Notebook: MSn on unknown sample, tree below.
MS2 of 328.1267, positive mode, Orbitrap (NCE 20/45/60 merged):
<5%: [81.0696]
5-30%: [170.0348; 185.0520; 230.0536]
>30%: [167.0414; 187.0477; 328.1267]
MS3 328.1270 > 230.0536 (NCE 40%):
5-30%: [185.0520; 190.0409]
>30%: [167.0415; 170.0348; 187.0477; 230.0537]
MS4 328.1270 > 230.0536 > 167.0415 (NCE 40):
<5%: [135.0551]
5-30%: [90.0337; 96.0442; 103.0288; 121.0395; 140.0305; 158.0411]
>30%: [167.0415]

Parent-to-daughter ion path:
C15H17F3N3O2+ -(C6H10O)-> C9H7F3N3O+ -(CH2FNO)-> C8H5F2N2+
So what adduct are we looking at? [M+H]+. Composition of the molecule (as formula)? C15H16F3N3O2. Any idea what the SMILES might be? O=C(NC1CCC(O)CC1)c1c(C(F)(F)F)nc2ccccn12.
